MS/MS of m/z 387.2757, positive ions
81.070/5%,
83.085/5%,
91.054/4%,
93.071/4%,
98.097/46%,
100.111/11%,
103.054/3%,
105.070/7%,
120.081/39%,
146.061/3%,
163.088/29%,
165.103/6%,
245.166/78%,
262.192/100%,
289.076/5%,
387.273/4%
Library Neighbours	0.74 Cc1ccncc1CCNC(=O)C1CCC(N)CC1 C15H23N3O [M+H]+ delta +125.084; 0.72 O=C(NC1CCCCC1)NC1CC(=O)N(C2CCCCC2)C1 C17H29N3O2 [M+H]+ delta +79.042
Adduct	[M+H]+
Formula	C22H34N4O2
Precursor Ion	C22H35N4O2+
Groups	urea; benzene ring
Name	1-cyclohexyl-3-[(3-{[(cyclohexylcarbamoyl)amino]methyl}phenyl)methyl]urea
Smiles	c1(CNC(=O)NC2CCCCC2)cccc(CNC(=O)NC2CCCCC2)c1
Instrument	Bruker timsTOF Pro 2
Collision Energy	20/40/60 eV combined
Ccs	197.6
